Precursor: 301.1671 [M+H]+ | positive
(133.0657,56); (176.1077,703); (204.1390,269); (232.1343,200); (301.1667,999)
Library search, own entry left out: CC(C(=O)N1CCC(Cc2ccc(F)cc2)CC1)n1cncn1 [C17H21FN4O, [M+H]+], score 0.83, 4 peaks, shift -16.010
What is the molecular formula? C16H20N4O2
Fragmentation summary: 176.1077 C11H14NO+
Contained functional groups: amide, pyridine
Output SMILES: Cc1nnc(CC2CCC(NC(=O)c3cccnc3C)C2)o1
Instrument: Bruker timsTOF Pro 2
CE: 20 eV
Collision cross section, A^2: 179.4
